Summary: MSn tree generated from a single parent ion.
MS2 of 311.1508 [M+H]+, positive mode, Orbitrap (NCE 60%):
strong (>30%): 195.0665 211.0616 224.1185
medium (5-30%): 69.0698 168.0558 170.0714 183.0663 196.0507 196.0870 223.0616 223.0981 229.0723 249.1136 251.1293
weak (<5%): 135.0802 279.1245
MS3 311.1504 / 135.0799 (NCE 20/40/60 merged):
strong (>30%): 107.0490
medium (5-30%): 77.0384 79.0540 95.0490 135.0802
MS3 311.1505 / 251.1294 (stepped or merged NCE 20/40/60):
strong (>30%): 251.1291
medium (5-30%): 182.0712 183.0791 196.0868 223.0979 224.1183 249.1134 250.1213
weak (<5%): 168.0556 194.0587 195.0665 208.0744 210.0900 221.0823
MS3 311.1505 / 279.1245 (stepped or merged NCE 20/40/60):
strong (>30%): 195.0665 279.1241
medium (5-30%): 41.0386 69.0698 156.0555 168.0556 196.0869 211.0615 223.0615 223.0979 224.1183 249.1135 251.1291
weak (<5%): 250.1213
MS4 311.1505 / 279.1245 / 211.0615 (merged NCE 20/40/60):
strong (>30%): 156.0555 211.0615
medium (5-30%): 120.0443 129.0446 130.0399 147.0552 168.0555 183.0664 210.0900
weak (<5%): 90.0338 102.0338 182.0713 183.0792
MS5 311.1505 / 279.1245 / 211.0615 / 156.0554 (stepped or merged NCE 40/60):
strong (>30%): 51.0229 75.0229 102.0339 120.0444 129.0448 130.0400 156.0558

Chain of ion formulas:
C17H19N4O2+, minus C2H4O2 gives C15H15N4+
C17H19N4O2+, minus CH4O gives C16H15N4O+, minus C5H8 gives C11H7N4O+, minus C2HNO gives C9H6N3+
Write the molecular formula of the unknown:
C17H18N4O2
Report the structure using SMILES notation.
C1CCCCN1c1nc2ccccc2nc1C(C#N)C(=O)OC
